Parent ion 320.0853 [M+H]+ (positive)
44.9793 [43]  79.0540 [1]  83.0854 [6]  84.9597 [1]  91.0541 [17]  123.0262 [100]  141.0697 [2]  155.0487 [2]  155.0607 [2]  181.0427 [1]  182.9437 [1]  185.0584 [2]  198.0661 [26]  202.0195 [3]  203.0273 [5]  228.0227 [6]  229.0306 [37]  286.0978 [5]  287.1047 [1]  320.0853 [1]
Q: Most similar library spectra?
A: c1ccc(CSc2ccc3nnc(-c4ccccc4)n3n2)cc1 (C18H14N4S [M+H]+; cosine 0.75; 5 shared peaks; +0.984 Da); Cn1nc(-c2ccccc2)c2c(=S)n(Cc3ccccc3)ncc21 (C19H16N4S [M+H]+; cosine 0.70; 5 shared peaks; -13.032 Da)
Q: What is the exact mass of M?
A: 319.0779
Q: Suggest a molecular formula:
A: C18H13N3OS
Q: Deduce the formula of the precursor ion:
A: C18H14N3OS+
Q: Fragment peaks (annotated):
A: 229.0306 C11H7N3OS+, 228.0227 C11H6N3OS+, 198.0661 C11H8N3O+, 123.0262 C7H7S+, 91.0541 C7H7+, 44.9793 CHS+
Q: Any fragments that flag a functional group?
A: 91.0541 = benzyl/tropylium
Q: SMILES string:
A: O=c1c2ccccc2nc2ccc(SCc3ccccc3)nn12
Q: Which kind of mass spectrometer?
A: Orbitrap ID-X
Q: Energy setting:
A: 45% (normalized)
